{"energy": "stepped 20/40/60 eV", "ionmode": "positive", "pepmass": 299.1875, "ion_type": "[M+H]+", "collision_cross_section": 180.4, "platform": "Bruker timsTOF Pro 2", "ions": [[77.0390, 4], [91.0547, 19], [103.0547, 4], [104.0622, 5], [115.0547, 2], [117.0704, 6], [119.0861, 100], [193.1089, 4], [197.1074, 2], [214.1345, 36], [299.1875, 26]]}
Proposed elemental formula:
C17H22N4O
Write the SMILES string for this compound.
O=C(Cn1cc(NCc2cc(C)ccc2C)cn1)NC1CC1
